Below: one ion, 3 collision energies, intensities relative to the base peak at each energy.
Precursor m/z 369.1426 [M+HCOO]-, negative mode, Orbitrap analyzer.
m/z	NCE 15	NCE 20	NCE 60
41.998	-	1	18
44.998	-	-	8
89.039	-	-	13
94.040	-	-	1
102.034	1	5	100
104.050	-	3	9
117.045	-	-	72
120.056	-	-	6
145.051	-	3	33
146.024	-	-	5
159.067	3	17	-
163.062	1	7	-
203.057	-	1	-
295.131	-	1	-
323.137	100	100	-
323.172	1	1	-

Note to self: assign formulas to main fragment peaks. 323.137 C15H15N8O-, 159.067 C8H7N4-, 145.051 C7H5N4-, 41.998 CNO-
Which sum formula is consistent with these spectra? C15H16N8O
Give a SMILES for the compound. O=C(Cn1nnc(-c2ccccc2)n1)NC1CCc2ncnn2C1
